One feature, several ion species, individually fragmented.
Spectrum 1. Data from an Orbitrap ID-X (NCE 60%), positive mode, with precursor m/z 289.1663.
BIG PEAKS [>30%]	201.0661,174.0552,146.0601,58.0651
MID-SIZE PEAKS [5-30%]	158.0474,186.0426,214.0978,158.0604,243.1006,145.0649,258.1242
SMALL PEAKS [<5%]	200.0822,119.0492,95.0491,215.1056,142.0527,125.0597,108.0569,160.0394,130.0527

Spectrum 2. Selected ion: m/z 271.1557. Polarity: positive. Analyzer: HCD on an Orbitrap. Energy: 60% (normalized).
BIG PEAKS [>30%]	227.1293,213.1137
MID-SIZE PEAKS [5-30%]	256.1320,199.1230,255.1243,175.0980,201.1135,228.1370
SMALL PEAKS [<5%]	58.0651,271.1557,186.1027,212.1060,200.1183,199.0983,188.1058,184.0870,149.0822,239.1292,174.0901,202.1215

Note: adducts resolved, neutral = 288.1590 from 289.1663 as [M+H]+, 288.1590 from 271.1557 as [M+H-H2O]+.
Molecular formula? C15H20N4O2
Assign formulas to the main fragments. from the [M+H]+ precursor, 214.0978 C12H12N3O+, 201.0661 C11H9N2O2+, 186.0426 C10H6N2O2+, 158.0474 C9H6N2O+, 58.0651 C3H8N+
Annotated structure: CNCCN(C)C(=O)c1cn[nH]c1-c1ccc(OC)cc1
